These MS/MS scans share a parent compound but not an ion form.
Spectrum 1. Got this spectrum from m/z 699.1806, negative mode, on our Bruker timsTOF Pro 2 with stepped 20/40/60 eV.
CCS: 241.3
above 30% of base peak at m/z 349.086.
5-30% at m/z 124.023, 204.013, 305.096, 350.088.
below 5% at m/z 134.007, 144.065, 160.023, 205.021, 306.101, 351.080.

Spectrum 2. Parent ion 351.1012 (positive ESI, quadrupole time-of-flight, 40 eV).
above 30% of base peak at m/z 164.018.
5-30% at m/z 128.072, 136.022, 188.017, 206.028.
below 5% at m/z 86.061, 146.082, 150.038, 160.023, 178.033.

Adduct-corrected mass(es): 350.0939 from 699.1806 as [2M-H]-; 350.0939 from 351.1012 as [M+H]+.
What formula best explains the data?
C16H18N2O5S
Give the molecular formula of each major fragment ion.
from the [M+H]+ precursor, 206.028 C10H8NO2S+, 188.017 C10H6NOS+, 164.018 C8H6NOS+, 136.022 C7H6NS+, 128.072 C6H10NO2+
Give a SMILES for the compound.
O=C(O)CC1CN(C(=O)CC2Sc3ccccc3NC2=O)CCO1
